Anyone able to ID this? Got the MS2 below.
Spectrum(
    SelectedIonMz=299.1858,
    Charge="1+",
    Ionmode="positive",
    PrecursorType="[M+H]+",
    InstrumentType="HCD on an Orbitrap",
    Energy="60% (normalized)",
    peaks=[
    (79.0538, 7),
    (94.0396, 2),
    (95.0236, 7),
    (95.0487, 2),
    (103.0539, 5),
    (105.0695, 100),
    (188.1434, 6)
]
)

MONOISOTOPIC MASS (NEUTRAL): 298.1794. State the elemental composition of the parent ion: C17H23N4O+. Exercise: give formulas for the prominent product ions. 105.0695 C8H9+, 95.0236 C4H3N2O+, 79.0538 C6H7+. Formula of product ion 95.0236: C4H3N2O+. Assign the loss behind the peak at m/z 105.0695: C9H14N4O. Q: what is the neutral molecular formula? C17H22N4O. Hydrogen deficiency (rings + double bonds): 9. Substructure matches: amide, tertiary amine, benzene ring, piperidine, pyrazole. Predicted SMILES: O=C(NC1CCN(CCc2ccccc2)CC1)c1ccn[nH]1.
